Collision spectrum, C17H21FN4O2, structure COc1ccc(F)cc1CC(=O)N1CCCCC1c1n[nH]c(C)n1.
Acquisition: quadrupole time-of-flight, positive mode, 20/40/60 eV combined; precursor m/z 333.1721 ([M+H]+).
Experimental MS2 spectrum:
strong (>30%): 167.1306
medium (5-30%): 84.0564 84.0815 109.0457 139.0565 150.1039 333.1724
weak (<5%): 83.0298 111.0616
Collision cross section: 175.7
